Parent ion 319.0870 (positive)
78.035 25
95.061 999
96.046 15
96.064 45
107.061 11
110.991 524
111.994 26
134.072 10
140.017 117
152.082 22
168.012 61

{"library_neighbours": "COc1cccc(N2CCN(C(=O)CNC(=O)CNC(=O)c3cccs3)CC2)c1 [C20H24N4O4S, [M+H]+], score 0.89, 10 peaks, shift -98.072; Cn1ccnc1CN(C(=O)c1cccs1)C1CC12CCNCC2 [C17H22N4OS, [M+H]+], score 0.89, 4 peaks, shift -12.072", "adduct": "[M+H]+", "candidate_formulas": "C10H13F2N6O2P (-2.7 ppm), C14H14N4O3S (+3.3 ppm), C10H14N4O8 (-4.5 ppm), C14H14F4N2S (-5.2 ppm), C9H12F2N8OS (-8.1 ppm); 73 CHNOPSFCl formulas within 10 ppm", "formula": "C14H14N4O3S", "smiles": "O=C(CNC(=O)c1cccs1)NCC(=O)Nc1ccncc1", "instrument": "Bruker timsTOF Pro 2", "collision_energy": "40 eV", "ccs": "173.0"}
